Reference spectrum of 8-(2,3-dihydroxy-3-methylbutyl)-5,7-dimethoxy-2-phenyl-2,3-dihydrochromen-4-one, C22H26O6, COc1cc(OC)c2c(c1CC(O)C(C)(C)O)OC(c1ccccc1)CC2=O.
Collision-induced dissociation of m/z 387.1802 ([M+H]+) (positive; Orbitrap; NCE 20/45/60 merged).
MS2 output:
387.181 / 1.00,
297.112 / 0.03,
265.107 / 0.07,
247.097 / 0.05,
211.060 / 0.05,
207.065 / 0.06,
205.050 / 0.02,
193.050 / 0.89,
181.050 / 0.04,
179.034 / 0.02,
163.039 / 0.29,
135.044 / 0.06,
131.049 / 0.04,
103.054 / 0.03
